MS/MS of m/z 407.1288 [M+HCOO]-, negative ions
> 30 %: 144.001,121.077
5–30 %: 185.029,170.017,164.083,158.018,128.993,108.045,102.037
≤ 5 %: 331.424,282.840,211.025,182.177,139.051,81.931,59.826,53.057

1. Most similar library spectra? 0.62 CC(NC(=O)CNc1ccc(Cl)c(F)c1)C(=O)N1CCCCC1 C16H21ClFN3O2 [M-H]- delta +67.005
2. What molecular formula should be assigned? C18H20ClFN4O
3. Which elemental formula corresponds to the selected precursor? C19H21ClFN4O3-
4. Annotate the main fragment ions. 144.001 C6H4ClFN-; 128.993 C6H3ClF-; 121.077 C7H9N2-
5. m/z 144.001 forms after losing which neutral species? C13H17N3O3
6. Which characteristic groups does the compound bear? amide, aniline nitrogen, benzene ring, pyrrolidine, pyrazole, aryl fluoride, aryl chloride
7. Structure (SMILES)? Cn1ncc(C(=O)NC2CCN(c3ccc(Cl)c(F)c3)C2)c1C1CC1
8. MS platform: Bruker timsTOF Pro 2
9. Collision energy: 60 eV
10. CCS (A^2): 197.9
